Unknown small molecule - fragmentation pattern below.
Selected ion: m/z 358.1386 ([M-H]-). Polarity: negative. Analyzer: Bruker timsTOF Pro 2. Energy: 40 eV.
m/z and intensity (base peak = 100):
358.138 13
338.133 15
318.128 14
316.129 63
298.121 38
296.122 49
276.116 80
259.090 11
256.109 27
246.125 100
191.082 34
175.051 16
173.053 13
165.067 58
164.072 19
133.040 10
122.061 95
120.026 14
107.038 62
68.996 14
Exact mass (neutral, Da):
359.1457
Propose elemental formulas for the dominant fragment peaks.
316.129 C14H17F3N3O2-; 276.116 C14H15FN3O2-; 246.125 C13H16N3O2-; 165.067 C8H9N2O2-; 122.061 C7H8NO-
Formula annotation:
C16H20F3N3O3
What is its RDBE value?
7
Known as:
N-[1-acetyl-6-(trifluoromethyl)piperidin-3-yl]-2-methoxy-6-methylpyridine-4-carboxamide
Top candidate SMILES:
COc1cc(C(=O)NC2CCC(C(F)(F)F)N(C(C)=O)C2)cc(C)n1
